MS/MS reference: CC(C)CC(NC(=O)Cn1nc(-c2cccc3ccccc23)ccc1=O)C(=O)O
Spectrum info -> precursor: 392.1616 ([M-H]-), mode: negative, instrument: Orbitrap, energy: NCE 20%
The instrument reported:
Tall, >30%: 156.065 [C7H10NO3-]	392.160 [C22H22N3O4-] | Medium, 5-30%: 41.998 [CNO-]	130.086 [C6H12NO2-]	139.087	141.102	207.067	208.075	221.071 [C14H9N2O-]	235.086 [C15H11N2O-]	248.143 | Short, <5%: 348.170 [C21H22N3O2-]
